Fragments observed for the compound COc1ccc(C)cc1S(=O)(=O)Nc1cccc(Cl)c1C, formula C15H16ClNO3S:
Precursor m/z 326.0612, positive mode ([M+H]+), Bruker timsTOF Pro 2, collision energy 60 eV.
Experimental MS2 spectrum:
[
> 77.0386 89 <C6H5+>
> 91.0545 100 <C7H7+>
> 104.0499 35 <C7H6N+>
> 105.0573 39 <C7H7N+>
> 106.0654 83 <C7H8N+>
> 128.0264 46 <C6H7ClN+>
> 140.0263 40 <C7H7ClN+>
> 141.0343 31
]
CCS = 170.6
